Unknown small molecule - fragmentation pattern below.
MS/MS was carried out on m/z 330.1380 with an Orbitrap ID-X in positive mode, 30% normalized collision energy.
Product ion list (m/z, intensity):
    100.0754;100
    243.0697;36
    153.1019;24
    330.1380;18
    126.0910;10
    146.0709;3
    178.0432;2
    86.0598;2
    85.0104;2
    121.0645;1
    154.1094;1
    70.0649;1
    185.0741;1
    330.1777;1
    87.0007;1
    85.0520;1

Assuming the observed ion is [M+H]+, M is 330.1380 - 1.0073 = 329.1307 Da.
Candidates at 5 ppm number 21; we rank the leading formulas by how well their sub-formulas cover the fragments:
C16H19N5OS -0.9 ppm, 100%
C15H21ClFN3O2 +0.3 ppm, 99%
C13H17F2N5O3 +2.4 ppm, 99%
Result: C16H19N5OS explains the most MS/MS signal at -0.9 ppm, RDBE 10.
Subformula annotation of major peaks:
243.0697 C12H11N4S+, loss of morpholine (C4H9NO)
126.0910 C7H12NO+, loss of C9H8N4S
100.0754 C5H10NO+, loss of C11H10N4S; methylene-morpholinium
Bond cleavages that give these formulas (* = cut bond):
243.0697 *CCCc1nn2c(-c3ccccc3)nnc2s1
126.0910 *CCCN1CCOCC1
100.0754 *CN1CCOCC1
Output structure c1ccc(-c2nnc3sc(CCCN4CCOCC4)nn23)cc1, formula C16H19N5OS.
